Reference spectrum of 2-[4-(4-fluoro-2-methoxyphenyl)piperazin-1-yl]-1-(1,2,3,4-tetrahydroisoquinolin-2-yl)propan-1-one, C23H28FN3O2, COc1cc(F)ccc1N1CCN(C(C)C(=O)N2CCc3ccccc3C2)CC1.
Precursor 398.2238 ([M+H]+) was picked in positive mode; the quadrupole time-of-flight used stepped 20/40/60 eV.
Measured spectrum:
mz,intensity,formula
237.1406,100,C13H18FN2O+
398.2248,52,C23H29FN3O2+
208.1011,51,C11H13FN2O+
84.0810,23,C5H10N+
180.0823,13,C10H11FNO+
152.0509,10,C8H7FNO+
193.0778,5,C10H10FN2O+
168.0824,4,C9H11FNO+
222.1167,3,C12H15FN2O+
207.0936,3,C11H12FN2O+
138.0352,3,C7H5FNO+
194.0916,2,
